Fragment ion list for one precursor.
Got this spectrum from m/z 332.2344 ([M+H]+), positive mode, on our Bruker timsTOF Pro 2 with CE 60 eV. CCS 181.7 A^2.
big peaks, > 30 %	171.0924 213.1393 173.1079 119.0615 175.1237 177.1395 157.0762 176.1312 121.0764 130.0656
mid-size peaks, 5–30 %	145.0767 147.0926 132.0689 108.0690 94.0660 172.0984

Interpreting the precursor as [M+H]+ gives M = 332.2344 - 1.0073, i.e. 331.2271 Da.
Even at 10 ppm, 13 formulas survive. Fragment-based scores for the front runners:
C19H29N3O2 +3.5 ppm, 97%
C9H27F2N9O2 +4.7 ppm, 55%
C12H26FN9O +8.1 ppm, 46%
Formula C19H29N3O2 matches the most product ion signal (+3.5 ppm, 7 rings plus double bonds).
Peak-by-peak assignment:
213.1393 C14H17N2+, loss of C5H13NO2
177.1395 C11H17N2+, loss of C8H13NO2
175.1237 C11H15N2+, loss of C8H15NO2
173.1079 C11H13N2+, loss of C8H17NO2
171.0924 C11H11N2+, loss of C8H19NO2
157.0762 C10H9N2+, loss of C9H21NO2
119.0615 C7H7N2+, loss of C12H23NO2
Substructures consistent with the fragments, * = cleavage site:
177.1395 *Nc1ccccc1N1CCCCC1
175.1237 *Nc1ccccc1N1CCCCC1
173.1079 *Nc1ccccc1N1CCCCC1
Record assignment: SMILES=CC(C)(C)C(=O)NCCC(=O)Nc1ccccc1N1CCCCC1; formula=C19H29N3O2
